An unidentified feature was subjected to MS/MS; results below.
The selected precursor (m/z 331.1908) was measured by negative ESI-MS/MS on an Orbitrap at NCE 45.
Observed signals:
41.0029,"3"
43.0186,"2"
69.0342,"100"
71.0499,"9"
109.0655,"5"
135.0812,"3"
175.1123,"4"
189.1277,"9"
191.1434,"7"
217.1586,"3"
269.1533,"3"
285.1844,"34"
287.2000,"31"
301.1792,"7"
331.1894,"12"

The [M-H]- assignment implies a neutral mass of 331.1908 + 1.0073 = 332.1981 Da.
Even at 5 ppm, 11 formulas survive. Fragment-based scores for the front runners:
C14H29N4O3P +1.1 ppm, 100%
C20H28O4 -2.1 ppm, 100%
C13H28N6O2S -4.1 ppm, 99%
Coverage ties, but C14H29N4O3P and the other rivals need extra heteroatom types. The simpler C20H28O4 is right (-2.1 ppm; RDBE 7).
Candidate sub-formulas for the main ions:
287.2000 C19H27O2-, loss of carbon dioxide (CO2)
285.1844 C19H25O2-, loss of formic acid (or H2O + CO) (CH2O2)
189.1277 C13H17O-, loss of C7H10O3
71.0499 C4H7O-, loss of C16H20O3
69.0342 C4H5O-, loss of C16H22O3
Bond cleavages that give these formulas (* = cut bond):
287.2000 *C1=CCCC2C(C)(CCc3ccoc3)C(C)CC(O)C12C
285.1844 *C1=CCCC2C(C)(CCc3ccoc3)C(C)CC(O)C12C
189.1277 *C1=CCCC2C(*)(C)C(C)CC(O)C12C
71.0499 *C(C)CC(*)O
We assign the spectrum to 5-[2-(FURAN-3-YL)ETHYL]-8-HYDROXY-5,6,8A-TRIMETHYL-3,4,4A,6,7,8-HEXAHYDRONAPHTHALENE-1-CARBOXYLIC ACID, formula C20H28O4, SMILES CC1CC(O)C2(C)C(C(=O)O)=CCCC2C1(C)CCc1ccoc1.
NP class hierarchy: Terpenoids / Diterpenoids / Colensane and Clerodane diterpenoids
